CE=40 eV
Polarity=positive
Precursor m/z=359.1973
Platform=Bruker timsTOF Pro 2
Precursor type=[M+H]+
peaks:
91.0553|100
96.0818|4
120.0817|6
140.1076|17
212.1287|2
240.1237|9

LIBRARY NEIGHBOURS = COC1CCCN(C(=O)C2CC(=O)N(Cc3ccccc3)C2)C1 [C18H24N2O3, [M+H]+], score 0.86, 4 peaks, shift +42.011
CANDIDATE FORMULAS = C13H32ClN4O3P (-0.1 ppm), C20H26N2O4 (+2.1 ppm), C20H29ClF2O (+7.0 ppm); 54 CHNOPSFCl formulas within 10 ppm
FORMULA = C20H26N2O4
FRAGMENTS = 240.1237 C12H18NO4+, 140.1076 C8H14NO+, 120.0817 C8H10N+, 96.0818 C6H10N+, 91.0553 C7H7+
DIAGNOSTIC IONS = 91.0553 = benzyl/tropylium
SMILES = C(=O)(O)CCC1CCCN(C(=O)C2CC(=O)N(Cc3ccccc3)C2)C1
